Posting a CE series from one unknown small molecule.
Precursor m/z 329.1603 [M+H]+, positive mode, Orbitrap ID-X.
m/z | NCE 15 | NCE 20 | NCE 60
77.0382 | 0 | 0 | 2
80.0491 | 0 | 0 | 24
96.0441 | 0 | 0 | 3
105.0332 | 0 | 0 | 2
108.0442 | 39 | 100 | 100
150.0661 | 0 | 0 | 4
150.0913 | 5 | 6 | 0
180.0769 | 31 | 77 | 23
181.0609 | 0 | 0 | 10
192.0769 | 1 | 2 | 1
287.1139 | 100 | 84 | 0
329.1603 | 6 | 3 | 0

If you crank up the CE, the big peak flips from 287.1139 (C14H15N4O3+) to 108.0442 (C6H6NO+).
1. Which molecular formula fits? C17H20N4O3
2. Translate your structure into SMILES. CC(C)Oc1ncccc1CNC(=O)c1cc2c(nn1)CCOC2
